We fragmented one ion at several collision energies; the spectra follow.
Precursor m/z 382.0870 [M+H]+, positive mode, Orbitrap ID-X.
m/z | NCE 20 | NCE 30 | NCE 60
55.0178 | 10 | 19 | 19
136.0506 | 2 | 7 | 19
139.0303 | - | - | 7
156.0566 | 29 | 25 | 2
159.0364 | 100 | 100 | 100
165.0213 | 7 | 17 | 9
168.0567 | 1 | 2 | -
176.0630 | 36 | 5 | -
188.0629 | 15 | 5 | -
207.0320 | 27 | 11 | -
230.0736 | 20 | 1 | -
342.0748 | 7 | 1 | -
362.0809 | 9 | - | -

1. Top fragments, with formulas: 207.0320 C10H8ClN2O+, 188.0629 C7H8F2N3O+, 176.0630 C6H8F2N3O+, 165.0213 C8H6ClN2+, 159.0364 C6H5F2N2O+, 156.0566 C6H7FN3O+, 136.0506 C6H6N3O+, 55.0178 C3H3O+
2. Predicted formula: C16H14ClF2N5O2
3. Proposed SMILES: Cn1cc(C(=O)NCCc2nc(-c3ccc(Cl)cc3)no2)c(C(F)F)n1
